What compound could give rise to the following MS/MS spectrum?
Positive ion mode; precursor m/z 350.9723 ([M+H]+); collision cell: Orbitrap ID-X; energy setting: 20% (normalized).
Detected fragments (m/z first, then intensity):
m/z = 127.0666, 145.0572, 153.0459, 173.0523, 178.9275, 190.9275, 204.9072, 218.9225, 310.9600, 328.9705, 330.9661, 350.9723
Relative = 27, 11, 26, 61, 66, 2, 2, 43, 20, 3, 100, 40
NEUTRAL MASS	349.9649
PRECURSOR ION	C10H10BrF2N4OS+
FRAGMENTS	330.9661 C10H9BrFN4OS+; 218.9225 C5H4BrN2OS+; 178.9275 C3H4BrN2S+; 173.0523 C7H7F2N2O+; 127.0666 C6H8FN2+
FORMULA	C10H9BrF2N4OS
GROUPS	amide; pyrazole; thiazole; aryl bromide
SMILES	Cc1cc(C(F)F)nn1CC(=O)Nc1ncc(Br)s1
